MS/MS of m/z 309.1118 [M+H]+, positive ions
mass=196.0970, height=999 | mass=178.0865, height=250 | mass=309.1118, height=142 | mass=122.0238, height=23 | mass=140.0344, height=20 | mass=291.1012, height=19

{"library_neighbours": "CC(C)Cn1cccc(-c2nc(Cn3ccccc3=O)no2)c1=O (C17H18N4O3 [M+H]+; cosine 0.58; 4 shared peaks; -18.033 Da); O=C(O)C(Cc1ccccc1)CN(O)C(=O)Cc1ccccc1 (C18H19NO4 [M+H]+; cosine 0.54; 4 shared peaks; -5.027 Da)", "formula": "C14H17ClN4O2", "groups": "amide, pyridine, pyrazole, aryl chloride", "smiles": "Cc1[nH]nc(NC(=O)c2cccn(CC(C)C)c2=O)c1Cl", "instrument": "Orbitrap ID-X", "collision_energy": "NCE 20%"}
